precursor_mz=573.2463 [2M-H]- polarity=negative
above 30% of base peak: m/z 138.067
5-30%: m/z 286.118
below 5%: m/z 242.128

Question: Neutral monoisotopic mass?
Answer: 287.1270
Question: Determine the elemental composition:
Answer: C15H17N3O3
Question: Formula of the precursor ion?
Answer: C30H33N6O6-
Question: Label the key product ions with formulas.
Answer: 286.118 C15H16N3O3-, 138.067 C6H8N3O-
Question: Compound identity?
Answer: 2-(4-{[2-(1H-pyrazol-1-yl)propanamido]methyl}phenyl)acetic acid
Question: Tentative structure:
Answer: CC(C(=O)NCc1ccc(CC(=O)O)cc1)n1cccn1
Question: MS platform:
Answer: Bruker timsTOF Pro 2
Question: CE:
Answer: 20/40/60 eV combined
Question: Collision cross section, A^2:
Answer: 231.8
